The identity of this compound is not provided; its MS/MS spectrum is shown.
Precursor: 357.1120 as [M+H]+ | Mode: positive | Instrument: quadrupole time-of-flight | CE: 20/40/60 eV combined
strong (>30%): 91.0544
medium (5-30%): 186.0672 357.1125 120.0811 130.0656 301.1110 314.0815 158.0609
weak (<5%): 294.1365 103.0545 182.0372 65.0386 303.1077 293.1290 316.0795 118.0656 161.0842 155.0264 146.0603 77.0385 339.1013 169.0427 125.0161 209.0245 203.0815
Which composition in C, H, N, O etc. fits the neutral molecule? C18H17ClN4O2. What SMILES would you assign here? COc1cc(Cl)c(C)cc1NC(=O)c1cn(Cc2ccccc2)nn1.
